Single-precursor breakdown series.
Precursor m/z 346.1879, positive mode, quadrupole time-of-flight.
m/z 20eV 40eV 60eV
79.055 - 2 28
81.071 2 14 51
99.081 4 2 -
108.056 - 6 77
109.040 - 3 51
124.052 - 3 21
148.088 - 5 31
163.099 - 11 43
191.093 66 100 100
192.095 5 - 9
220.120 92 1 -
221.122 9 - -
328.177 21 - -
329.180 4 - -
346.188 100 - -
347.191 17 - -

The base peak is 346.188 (C17H24N5O3+) when the collision energy is low and 191.093 (C9H11N4O+) when it is high.
ADDUCT	[M+H]+
FRAGMENTS	328.177 C17H22N5O2+; 220.120 C10H14N5O+; 191.093 C9H11N4O+; 163.099 C8H11N4+; 148.088 C8H10N3+; 109.040 C5H5N2O+; 108.056 C5H6N3+; 81.071 C6H9+
FORMULA	C17H23N5O3
SMILES	Cn1cnc(-c2nnc(C3(C)CN(C(=O)C4CCC(C)(C)O4)C3)o2)c1
NAME	2-[1-(5,5-dimethyloxolane-2-carbonyl)-3-methylazetidin-3-yl]-5-(1-methyl-1H-imidazol-4-yl)-1,3,4-oxadiazole
